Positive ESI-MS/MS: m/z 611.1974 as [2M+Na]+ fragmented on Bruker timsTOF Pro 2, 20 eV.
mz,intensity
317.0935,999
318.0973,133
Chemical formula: C14H18N2O3S
